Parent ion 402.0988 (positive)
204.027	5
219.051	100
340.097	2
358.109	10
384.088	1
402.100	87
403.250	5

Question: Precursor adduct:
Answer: [M+Na]+
Question: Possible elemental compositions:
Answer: C10H23ClFN5O5S (+0.9 ppm), C12H20F3NO9 (+1.5 ppm), C18H21NO6S (+1.6 ppm); 123 CHNOPSFCl formulas within 10 ppm
Question: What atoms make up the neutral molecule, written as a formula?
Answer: C18H21NO6S
Question: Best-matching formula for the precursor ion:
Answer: C18H21NNaO6S+
Question: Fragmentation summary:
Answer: 358.109 C17H21NNaO4S+; 219.051 C9H10NNaO4+; 204.027 C8H7NNaO4+
Question: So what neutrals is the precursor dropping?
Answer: CO2 (carbon dioxide) to 358.109
Question: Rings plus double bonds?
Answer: 9
Question: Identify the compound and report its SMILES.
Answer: COc1cc(C(=O)O)cc(NS(=O)(=O)c2ccc(C(C)C)cc2)c1OC
Question: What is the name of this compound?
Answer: 3,4-dimethoxy-5-[4-(propan-2-yl)benzenesulfonamido]benzoic acid
Question: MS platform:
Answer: Bruker timsTOF Pro 2
Question: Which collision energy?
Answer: 20 eV
Question: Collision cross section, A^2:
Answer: 196.2
